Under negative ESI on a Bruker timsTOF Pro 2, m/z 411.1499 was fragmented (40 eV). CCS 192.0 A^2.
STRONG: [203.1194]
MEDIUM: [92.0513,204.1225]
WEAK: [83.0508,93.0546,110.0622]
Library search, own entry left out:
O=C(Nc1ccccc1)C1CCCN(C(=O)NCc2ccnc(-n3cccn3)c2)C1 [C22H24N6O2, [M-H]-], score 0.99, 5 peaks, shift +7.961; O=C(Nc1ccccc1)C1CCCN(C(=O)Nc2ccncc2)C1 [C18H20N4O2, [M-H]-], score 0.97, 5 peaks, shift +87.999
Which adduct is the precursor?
[M-H]-
Candidate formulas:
C21H24N4O3S (+0.6 ppm), C18H30F2O4S2 (+4.4 ppm), C13H26Cl2F4N6 (+9.6 ppm); 158 CHNOPSFCl formulas within 10 ppm
Identify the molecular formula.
C21H24N4O3S
Best-matching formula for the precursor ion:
C21H23N4O3S-
Annotated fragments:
203.1194 C12H15N2O-; 110.0622 C6H8NO-; 92.0513 C6H6N-; 83.0508 C5H7O-
What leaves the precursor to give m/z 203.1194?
C9H8N2O2S
RDBE:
12
Propose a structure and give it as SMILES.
O=C(Nc1ccccc1)C1CCCN(C(=O)Cc2csc(N3CCCC3=O)n2)C1
